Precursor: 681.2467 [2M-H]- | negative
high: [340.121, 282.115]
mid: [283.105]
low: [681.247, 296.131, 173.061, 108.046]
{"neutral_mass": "341.1263", "formula": "C19H19NO5", "fragments": "340.121 C19H18NO5-, 282.115 C17H16NO3-, 108.046 C6H6NO-", "smiles": "O=C(O)COc1cccc(NC(=O)Cc2ccc3c(c2)CCCO3)c1", "instrument": "Bruker timsTOF Pro 2", "collision_energy": "stepped 20/40/60 eV", "ccs": "237.7"}
